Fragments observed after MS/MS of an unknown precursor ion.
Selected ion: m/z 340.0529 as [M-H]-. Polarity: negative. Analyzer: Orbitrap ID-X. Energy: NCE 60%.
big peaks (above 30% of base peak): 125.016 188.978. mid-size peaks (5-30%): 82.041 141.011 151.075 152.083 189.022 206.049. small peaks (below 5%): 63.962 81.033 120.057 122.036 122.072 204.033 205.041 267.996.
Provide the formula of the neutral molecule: C14H16ClN3O3S. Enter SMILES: Cc1cc(S(=O)(=O)Nc2ccnn2C2CCOC2)ccc1Cl.
